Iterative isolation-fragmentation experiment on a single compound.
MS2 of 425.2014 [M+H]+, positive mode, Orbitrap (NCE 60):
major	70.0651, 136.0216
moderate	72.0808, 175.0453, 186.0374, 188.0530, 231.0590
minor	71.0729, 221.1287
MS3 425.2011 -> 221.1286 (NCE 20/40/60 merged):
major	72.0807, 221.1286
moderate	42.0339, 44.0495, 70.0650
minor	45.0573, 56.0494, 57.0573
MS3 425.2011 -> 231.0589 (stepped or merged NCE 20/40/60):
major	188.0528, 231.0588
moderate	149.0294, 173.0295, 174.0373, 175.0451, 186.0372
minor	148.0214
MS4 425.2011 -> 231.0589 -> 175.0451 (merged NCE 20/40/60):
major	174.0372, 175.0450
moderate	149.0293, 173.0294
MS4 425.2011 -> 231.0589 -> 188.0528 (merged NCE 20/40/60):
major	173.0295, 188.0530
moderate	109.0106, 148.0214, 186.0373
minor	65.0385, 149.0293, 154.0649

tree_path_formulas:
C23H29N4O2S+ -(C11H12N2S)-> C12H17N2O2+
C23H29N4O2S+ -(C11H18N2O)-> C12H11N2OS+ -(C2H2NO)-> C10H9NS+
C23H29N4O2S+ -(C11H18N2O)-> C12H11N2OS+ -(CHNO)-> C11H10NS+
formula	C23H28N4O2S
smiles	CN(C)CCOc1cccc(CNC(=O)N2CCCC2c2nc3ccccc3s2)c1
